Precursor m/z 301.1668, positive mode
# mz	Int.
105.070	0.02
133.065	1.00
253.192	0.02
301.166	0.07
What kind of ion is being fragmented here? [M+H]+. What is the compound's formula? C16H20N4O2. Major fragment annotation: 133.065 C9H9O+. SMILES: Cc1ccc(C(=O)N2CCC(c3nnc(N)o3)CC2)c(C)c1. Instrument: Bruker timsTOF Pro 2. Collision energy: 20 eV. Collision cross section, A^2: 172.8.
